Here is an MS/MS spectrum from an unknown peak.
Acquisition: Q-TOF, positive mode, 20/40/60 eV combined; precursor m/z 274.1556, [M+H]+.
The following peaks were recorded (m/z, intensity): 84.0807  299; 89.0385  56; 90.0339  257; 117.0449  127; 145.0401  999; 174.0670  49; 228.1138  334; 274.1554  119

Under [M+H]+, neutral M equals 274.1556 - 1.0073 = 273.1483 Da.
Candidates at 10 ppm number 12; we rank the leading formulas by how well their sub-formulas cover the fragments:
C15H19N3O2 +2.2 ppm, 100%
C13H24NO3P -3.9 ppm, 85%
C14H24ClNO2 -4.5 ppm, 85%
C10H20ClN7 +5.3 ppm, 79%
C7H21ClFN7O +1.1 ppm, 65%
Best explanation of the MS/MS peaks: C15H19N3O2 (+2.2 ppm, RDBE 8).
Explaining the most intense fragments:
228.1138 C13H14N3O+, loss of ethanol (C2H6O)
145.0401 C8H5N2O+, loss of C7H15NO
117.0449 C7H5N2+, loss of C8H15NO2
90.0339 C6H4N+, loss of C9H16N2O2
84.0807 C5H10N+, loss of C10H10N2O2; tetrahydropyridinium (piperidine type)
Fragment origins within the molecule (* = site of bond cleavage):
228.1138 *C1CCCN(C(=O)c2n[nH]c3ccccc23)C1
145.0401 *C(=O)c1n[nH]c2ccccc12
117.0449 *c1n[nH]c2ccccc12
84.0807 *C1CCCN(*)C1
Identified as c1ccc2[nH]nc(C(=O)N3CCCC(OCC)C3)c2c1 (molecular formula C15H19N3O2).
